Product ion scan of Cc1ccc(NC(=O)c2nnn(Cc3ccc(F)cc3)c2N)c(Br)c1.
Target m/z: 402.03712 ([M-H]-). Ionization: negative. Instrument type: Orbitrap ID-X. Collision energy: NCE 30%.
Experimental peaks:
65.99819 / 13; 70.04076 / 11; 78.91859 / 79 Br-; 149.05189 / 55; 183.97675 / 11 C7H7BrN-; 189.04687 / 47 C10H6FN2O-; 191.07379 / 100 C9H8FN4-; 223.97180 / 26
